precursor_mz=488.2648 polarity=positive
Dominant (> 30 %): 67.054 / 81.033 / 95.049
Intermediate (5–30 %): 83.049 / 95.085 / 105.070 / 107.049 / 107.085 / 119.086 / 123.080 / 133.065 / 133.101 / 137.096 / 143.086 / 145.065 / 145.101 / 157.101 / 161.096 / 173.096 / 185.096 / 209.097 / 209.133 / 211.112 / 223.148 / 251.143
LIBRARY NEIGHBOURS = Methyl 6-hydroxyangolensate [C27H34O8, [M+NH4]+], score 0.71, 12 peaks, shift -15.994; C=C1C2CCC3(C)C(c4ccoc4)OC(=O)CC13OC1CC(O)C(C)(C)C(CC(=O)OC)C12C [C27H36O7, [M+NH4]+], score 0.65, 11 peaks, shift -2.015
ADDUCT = [M+NH4]+
NEUTRAL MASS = 470.2305
FORMULA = C27H34O7
FRAGMENTS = 223.148 C17H19+; 173.096 C12H13O+; 133.101 C10H13+; 105.070 C8H9+; 95.085 C7H11+; 95.049 C6H7O+; 81.033 C5H5O+; 67.054 C5H7+
CLASS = Triterpenoids
SMILES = C=C1C2CCC3(C)C(c4ccoc4)OC(=O)CC13OC1CC(=O)C(C)(C)C(CC(=O)OC)C12C
NAME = Methyl angolensate
REPORTED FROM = Swietenia mahagoni, Khaya senegalensis and 7 more
INSTRUMENT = Orbitrap ID-X
COLLISION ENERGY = 60% (normalized)
